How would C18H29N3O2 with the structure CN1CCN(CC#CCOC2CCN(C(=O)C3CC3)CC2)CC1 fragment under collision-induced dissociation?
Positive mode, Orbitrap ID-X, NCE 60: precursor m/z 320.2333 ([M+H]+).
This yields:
strong (>30%): 58.0648 [C3H8N+] 69.0331 [C4H5O+] 70.0648 [C4H8N+] 84.0804 [C5H10N+] 113.1069 [C6H13N2+]
medium (5-30%): 42.0336 [C2H4N+] 56.0492 [C3H6N+] 67.0539 [C5H7+] 98.0834 [C5H10N2+] 108.0805 [C7H10N+] 110.0596 [C6H8NO+] 152.1066 [C9H14NO+]
